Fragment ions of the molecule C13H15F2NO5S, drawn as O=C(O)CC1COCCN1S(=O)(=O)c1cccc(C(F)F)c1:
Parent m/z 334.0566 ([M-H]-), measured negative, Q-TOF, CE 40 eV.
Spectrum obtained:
strong (>30%): 173.0079 190.9982 290.0659
medium (5-30%): 127.0359 172.0000 206.0086 229.0212 248.0202
CCS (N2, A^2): 173.0
